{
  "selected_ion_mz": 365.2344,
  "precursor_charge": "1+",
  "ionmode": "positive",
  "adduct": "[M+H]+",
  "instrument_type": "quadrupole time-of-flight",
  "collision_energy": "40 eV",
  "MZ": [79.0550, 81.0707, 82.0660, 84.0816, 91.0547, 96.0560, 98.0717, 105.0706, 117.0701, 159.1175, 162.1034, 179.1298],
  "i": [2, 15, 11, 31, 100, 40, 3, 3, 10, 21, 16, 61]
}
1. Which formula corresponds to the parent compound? C22H28N4O
2. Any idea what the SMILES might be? O=C(C1CCC(c2ccccc2)CC1)N1CCC(Nc2cccnn2)CC1
